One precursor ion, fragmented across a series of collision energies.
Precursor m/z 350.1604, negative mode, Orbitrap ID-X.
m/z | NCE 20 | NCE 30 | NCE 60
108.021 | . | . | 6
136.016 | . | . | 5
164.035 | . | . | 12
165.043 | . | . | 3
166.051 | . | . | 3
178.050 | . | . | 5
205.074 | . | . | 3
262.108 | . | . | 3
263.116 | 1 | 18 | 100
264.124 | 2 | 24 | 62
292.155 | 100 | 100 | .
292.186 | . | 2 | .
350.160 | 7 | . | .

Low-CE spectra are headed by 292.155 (C16H22NO4-); high-CE spectra are headed by 263.116 (C14H17NO4-).
1. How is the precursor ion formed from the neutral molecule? [M-H]-
2. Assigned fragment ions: 292.155 C16H22NO4-, 264.124 C14H18NO4-, 263.116 C14H17NO4-
3. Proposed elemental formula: C18H25NO6
4. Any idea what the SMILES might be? CCOc1cc(C(=O)N(C)CC2CCCCO2)ccc1OCC(=O)O
